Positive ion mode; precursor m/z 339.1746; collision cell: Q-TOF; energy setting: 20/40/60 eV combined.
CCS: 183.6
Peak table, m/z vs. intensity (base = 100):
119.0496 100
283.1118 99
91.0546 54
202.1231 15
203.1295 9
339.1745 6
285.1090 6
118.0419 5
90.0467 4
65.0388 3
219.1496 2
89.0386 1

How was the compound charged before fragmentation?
[M+H]+
Neutral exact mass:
338.1664
Informative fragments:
91.0546 = benzyl/tropylium
Proposed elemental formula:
C17H26N2O3S
Which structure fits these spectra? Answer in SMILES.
CC(C)(C)NS(=O)(=O)Cc1cccc(C(=O)N2CCCCC2)c1
Molecule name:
N-tert-butyl-1-[3-(piperidine-1-carbonyl)phenyl]methanesulfonamide
